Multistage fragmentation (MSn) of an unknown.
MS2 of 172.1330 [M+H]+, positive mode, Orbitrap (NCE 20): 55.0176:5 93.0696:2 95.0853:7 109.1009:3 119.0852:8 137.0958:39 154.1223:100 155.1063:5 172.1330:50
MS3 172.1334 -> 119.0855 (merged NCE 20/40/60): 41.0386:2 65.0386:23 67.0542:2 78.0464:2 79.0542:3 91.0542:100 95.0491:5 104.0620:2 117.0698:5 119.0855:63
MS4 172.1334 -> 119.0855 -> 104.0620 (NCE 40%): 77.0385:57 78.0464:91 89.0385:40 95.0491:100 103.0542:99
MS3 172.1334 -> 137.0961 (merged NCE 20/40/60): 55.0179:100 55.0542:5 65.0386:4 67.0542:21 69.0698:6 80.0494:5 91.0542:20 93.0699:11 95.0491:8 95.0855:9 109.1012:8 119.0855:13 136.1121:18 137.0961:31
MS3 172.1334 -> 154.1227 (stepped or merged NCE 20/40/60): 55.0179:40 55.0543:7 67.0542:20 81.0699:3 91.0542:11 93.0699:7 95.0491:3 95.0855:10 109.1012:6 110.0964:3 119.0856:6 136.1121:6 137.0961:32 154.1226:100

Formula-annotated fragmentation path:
C9H18NO2+ -(H7NO2)-> C9H11+ -(CH3)-> C8H8+
C9H18NO2+ -(H5NO)-> C9H13O+
C9H18NO2+ -(H2O)-> C9H16NO+
Suggest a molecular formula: C9H17NO2
Class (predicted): Organic acids and derivatives > Carboxylic acids and derivatives > Amino acids, peptides, and analogues
Propose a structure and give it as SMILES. NCC1(CC(=O)O)CCCCC1
Library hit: gabapentin
